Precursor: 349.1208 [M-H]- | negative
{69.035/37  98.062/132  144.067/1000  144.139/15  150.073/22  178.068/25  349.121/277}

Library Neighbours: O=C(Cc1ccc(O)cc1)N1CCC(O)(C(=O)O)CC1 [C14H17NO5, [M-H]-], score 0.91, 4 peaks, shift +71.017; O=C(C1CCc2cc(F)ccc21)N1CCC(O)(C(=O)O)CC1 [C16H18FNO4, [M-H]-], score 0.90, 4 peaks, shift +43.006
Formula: C17H19FN2O5
Smiles: O=C(C1CCN(c2ccc(F)cc2)C1=O)N1CCC(O)(C(=O)O)CC1
Name: 1-[1-(4-fluorophenyl)-2-oxopyrrolidine-3-carbonyl]-4-hydroxypiperidine-4-carboxylic acid
Instrument: Bruker timsTOF Pro 2
Collision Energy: stepped 20/40/60 eV
Ccs: 188.9
